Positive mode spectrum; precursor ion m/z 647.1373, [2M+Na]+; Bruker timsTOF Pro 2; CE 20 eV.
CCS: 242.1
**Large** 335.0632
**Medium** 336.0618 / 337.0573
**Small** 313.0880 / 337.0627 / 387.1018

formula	C14H14F2N2O2S
